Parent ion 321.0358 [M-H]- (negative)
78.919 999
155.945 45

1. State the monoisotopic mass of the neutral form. 322.0429
2. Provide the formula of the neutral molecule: C13H15BrN4O
3. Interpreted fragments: 155.945 C5H3BrN-; 78.919 Br-
4. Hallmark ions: 78.919 = bromide
5. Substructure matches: amide; pyridine; pyrazole; aryl bromide
6. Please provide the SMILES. Cc1c(C(C)NC(=O)c2cncc(Br)c2)cnn1C
7. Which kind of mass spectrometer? Bruker timsTOF Pro 2
8. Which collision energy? 40 eV
9. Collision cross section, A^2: 171.7
